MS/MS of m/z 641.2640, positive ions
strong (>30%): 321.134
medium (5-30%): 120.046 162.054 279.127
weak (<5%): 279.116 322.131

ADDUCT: [2M+H]+
NEUTRAL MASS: 320.1273
FORMULA: C18H16N4O2
GROUPS: amide, benzene ring, pyrazole
SMILES: CC(=O)Nc1ccc(C(=O)Nc2ccc(-c3cc[nH]n3)cc2)cc1
NAME: 4-acetamido-N-[4-(1H-pyrazol-3-yl)phenyl]benzamide
INSTRUMENT: Bruker timsTOF Pro 2
COLLISION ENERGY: 20/40/60 eV combined
CCS: 264.6
